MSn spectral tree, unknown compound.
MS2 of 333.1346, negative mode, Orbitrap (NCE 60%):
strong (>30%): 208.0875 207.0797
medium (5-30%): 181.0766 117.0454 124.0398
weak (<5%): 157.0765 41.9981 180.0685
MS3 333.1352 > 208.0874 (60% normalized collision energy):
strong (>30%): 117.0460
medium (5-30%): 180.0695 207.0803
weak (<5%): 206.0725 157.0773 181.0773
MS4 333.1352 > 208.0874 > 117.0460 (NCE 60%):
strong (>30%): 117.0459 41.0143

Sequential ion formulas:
C19H17N4O2- -(C6H7NO2)-> C13H10N3- -(C6H5N)-> C7H5N2-
Ionization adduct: [M-H]-
Determine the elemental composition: C19H18N4O2
Output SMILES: O=C(CNC(=O)C1CC1)Nc1ccc(-n2cnc3ccccc32)cc1
